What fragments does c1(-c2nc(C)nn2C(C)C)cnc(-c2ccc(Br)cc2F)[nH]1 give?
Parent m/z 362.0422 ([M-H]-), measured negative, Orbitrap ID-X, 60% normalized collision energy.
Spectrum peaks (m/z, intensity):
78.919; 1.00 / 263.958; 0.26 / 264.978; 0.10 / 291.989; 0.04 / 318.988; 0.03 / 319.996; 0.50
